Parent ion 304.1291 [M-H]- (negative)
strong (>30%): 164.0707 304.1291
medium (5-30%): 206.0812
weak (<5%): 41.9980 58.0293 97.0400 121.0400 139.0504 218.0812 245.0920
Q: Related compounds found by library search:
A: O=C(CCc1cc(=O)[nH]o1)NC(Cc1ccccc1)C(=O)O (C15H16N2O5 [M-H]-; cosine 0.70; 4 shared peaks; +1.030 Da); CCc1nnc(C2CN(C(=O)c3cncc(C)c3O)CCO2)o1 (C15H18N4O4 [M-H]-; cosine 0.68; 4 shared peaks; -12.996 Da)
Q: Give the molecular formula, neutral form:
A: C15H19N3O4
Q: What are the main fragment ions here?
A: 218.0812 C12H12NO3-, 206.0812 C11H12NO3-, 164.0707 C9H10NO2-, 139.0504 C6H7N2O2-, 58.0293 C2H4NO-
Q: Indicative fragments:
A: 41.9980 = cyanate
Q: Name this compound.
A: Ethyl 2-[[2-(3-oxopiperazin-2-yl)acetyl]amino]benzoate
Q: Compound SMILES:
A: CCOC(=O)c1ccccc1NC(=O)CC1NCCNC1=O
Q: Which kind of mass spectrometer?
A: Orbitrap ID-X
Q: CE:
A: NCE 20%
